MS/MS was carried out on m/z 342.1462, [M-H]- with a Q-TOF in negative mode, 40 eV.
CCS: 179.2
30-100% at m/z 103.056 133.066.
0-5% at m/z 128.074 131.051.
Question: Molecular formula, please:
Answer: C18H21N3O4
Question: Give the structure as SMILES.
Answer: Cn1cc(OC2COCC2NC(=O)Cc2ccc3c(c2)COC3)cn1
